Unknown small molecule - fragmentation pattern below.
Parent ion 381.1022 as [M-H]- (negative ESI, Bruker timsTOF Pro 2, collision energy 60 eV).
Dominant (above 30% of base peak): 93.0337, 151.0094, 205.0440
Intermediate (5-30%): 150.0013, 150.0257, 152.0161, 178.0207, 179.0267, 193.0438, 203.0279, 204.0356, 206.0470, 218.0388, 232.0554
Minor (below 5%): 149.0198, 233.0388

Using [M-H]-, the arithmetic 381.1022 + 1.0073 gives 382.1095 Da for M.
154 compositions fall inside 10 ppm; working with C19H18N4O3S (-1.3 ppm; RDBE 13).
The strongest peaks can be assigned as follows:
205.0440 C10H9N2OS-, loss of C9H8N2O2
193.0438 C9H9N2OS-, loss of C10H8N2O2
178.0207 C8H6N2OS-, loss of C11H11N2O2
150.0257 C7H6N2S-, loss of C12H11N2O3
150.0013 C7H4NOS-, loss of C12H13N3O2
149.0198 C7H5N2S-, loss of C12H12N2O3
93.0337 C6H5O-, loss of C13H12N4O2S
On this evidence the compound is 5,6-dimethyl-2-{2-[3-(phenoxymethyl)-1,2,4-oxadiazol-5-yl]ethyl}-1H,4H-thieno[2,3-d]pyrimidin-4-one (C19H18N4O3S), SMILES Cc1sc2[nH]c(CCc3nc(COc4ccccc4)no3)nc(=O)c2c1C.
